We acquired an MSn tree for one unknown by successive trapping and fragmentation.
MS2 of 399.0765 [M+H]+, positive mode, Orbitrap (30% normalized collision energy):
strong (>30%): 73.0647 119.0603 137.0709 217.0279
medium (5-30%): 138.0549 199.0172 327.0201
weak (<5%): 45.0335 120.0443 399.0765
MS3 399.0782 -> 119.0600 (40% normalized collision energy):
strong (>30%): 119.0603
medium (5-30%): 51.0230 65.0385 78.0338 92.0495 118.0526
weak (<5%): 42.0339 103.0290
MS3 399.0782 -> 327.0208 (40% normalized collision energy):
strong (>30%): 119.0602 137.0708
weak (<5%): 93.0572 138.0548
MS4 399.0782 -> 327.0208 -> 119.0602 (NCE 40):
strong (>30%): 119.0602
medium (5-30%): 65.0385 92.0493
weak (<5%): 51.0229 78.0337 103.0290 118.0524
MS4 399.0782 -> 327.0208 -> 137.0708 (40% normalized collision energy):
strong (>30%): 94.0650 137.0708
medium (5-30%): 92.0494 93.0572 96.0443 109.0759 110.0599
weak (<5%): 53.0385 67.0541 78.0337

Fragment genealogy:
C17H20ClN2O5S+ -(C10H13ClO5S)-> C7H7N2+
C17H20ClN2O5S+ -(C4H8O)-> C13H12ClN2O4S+ -(C6H5ClO4S)-> C7H7N2+
C17H20ClN2O5S+ -(C4H8O)-> C13H12ClN2O4S+ -(C6H3ClO3S)-> C7H9N2O+
1. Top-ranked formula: C17H19ClN2O5S
2. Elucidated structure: COCC(C)Oc1ccc(Cl)cc1S(=O)(=O)NC(=O)c1ccnc(C)c1
